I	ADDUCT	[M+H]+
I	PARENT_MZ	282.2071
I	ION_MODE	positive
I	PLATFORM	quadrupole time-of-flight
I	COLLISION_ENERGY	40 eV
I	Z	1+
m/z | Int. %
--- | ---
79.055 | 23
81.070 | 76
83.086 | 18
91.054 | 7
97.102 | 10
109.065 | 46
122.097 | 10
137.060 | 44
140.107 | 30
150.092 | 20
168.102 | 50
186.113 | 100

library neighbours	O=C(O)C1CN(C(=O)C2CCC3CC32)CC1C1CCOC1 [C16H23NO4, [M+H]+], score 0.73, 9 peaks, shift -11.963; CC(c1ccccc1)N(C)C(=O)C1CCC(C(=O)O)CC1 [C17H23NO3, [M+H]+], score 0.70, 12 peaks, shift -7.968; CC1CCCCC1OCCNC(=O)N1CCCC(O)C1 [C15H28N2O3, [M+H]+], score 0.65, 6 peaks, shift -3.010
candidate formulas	C9H27N7OS (+0.2 ppm), C13H28FNO4 (-1.5 ppm), C16H27NO3 (+2.6 ppm), C14H29F2NS (+3.4 ppm), C9H24FN7O2 (+8.1 ppm); 8 CHNOPSFCl formulas within 10 ppm
formula	C16H27NO3
smiles	O=C(O)C1CCC(C(=O)N(C)C2CCC(C)(C)C2)CC1
